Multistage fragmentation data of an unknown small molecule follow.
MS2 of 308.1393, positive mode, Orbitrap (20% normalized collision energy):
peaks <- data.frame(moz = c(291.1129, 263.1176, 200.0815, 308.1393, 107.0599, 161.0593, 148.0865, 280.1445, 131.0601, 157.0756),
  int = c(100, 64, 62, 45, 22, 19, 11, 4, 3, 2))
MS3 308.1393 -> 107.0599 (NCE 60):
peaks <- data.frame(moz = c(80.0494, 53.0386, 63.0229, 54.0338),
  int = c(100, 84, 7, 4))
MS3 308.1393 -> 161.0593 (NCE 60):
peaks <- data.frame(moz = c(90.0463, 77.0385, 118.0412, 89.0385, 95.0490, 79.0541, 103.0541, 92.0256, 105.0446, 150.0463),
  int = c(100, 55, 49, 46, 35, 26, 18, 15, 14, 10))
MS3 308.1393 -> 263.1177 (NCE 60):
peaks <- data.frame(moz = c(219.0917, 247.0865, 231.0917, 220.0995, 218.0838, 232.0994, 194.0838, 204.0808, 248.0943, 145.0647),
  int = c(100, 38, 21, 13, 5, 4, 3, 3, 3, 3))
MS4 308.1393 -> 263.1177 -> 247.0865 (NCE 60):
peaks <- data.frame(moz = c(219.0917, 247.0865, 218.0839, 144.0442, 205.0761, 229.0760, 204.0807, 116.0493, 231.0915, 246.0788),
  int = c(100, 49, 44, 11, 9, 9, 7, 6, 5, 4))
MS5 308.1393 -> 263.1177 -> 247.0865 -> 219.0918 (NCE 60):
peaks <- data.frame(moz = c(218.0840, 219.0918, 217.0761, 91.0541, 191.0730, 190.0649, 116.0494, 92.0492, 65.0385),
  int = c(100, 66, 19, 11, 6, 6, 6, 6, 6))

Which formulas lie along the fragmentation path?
C18H18N3O2+ -(C12H11NO2)-> C6H7N2+
C18H18N3O2+ -(CH3NO)-> C17H15N2O+ -(CH4)-> C16H11N2O+ -(CO)-> C15H11N2+
Adduct	[M+H]+
Formula	C18H17N3O2
Class	Benzodiazepines
Smiles	COc1ccc(C2Nc3ccccc3NC3=C2C(=O)NC3)cc1
